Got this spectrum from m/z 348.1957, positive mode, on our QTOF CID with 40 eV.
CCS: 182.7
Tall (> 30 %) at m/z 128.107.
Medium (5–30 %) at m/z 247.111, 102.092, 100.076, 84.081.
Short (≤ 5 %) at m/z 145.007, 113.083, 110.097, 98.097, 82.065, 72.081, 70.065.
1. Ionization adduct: [M+H]+
2. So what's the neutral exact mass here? 347.1879
3. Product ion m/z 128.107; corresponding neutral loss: C8H16N2O3S
4. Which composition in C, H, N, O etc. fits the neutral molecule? C15H29N3O4S
5. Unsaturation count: 3
6. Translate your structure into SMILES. CCN(CCN1CCOC(C)C1)CC(=O)NC1CCS(=O)(=O)C1
